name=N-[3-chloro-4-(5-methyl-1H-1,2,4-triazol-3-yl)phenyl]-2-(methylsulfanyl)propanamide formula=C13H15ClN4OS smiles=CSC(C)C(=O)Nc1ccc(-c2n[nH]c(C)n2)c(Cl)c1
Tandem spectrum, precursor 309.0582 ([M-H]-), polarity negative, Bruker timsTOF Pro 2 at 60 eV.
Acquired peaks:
<mz>115.030 128.037 171.065 116.050 129.035 225.079 102.034 155.025 156.045 182.048 156.032 117.045 170.059 191.003 129.021 198.054</mz>
<h>100 31 31 24 18 16 11 9 7 6 6 6 5 5 4 4</h>
<label>"" "" "C9H7N4-" "" "" "C12H9N4O-" "" "" "" "" "" "" "" "" "" "C10H6N4O-"</label>
